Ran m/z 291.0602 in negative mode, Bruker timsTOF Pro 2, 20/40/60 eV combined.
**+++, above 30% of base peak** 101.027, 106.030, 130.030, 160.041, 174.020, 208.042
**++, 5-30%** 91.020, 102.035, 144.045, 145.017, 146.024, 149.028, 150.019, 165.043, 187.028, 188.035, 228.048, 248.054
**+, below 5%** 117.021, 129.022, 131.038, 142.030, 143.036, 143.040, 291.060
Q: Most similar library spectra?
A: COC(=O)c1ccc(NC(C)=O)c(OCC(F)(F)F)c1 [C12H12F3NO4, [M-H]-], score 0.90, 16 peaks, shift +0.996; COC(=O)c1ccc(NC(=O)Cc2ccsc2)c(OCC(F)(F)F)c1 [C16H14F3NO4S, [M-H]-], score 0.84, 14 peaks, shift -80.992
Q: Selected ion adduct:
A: [M-H]-
Q: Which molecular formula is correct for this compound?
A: C11H11F3N2O4
Q: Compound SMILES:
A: COC(=O)c1ccc(NC(N)=O)c(OCC(F)(F)F)c1
